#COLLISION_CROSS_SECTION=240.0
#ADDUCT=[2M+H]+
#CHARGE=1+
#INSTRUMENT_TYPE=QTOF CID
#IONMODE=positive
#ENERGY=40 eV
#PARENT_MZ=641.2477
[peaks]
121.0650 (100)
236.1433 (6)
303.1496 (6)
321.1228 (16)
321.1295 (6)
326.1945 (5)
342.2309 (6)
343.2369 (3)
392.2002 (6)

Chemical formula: C16H20N2O3S
Which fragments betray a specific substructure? 121.0650 = methoxybenzyl
Compound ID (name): 4-(1-{[(4-methoxyphenyl)methyl]amino}ethyl)benzene-1-sulfonamide
Identify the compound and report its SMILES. COc1ccc(CNC(C)c2ccc(S(N)(=O)=O)cc2)cc1
